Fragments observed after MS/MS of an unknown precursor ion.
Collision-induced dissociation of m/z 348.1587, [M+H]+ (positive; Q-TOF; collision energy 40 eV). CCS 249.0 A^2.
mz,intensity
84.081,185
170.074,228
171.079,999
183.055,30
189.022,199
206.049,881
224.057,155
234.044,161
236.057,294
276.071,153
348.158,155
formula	C17H22ClN5O
smiles	CNCC1CCN(C(=O)c2nc(-n3nc(C)cc3C)ccc2Cl)C1
